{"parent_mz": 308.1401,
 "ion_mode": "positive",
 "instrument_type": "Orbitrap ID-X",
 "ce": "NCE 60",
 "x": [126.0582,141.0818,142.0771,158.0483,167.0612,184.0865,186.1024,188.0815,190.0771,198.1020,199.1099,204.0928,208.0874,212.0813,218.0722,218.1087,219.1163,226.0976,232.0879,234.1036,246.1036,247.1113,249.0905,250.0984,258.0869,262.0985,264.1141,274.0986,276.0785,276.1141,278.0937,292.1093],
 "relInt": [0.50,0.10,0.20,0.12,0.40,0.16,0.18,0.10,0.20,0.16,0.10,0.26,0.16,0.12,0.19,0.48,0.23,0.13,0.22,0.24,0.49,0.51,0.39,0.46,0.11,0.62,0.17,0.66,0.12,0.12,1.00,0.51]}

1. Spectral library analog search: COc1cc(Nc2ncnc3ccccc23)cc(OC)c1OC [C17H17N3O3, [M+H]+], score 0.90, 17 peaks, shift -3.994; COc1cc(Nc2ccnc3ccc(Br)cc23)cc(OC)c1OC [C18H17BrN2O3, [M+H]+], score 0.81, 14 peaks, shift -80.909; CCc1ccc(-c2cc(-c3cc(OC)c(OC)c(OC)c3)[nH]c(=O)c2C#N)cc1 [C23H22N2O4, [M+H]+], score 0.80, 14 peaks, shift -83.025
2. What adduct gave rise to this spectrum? [M+H]+
3. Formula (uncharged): C15H18FN3O3
4. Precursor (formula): C15H19FN3O3+
5. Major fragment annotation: 278.0937 C13H13FN3O3+, 274.0986 C14H13FN3O2+, 262.0985 C13H13FN3O2+
6. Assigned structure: CCc1ncnc(Nc2cc(OC)c(OC)c(OC)c2)c1F
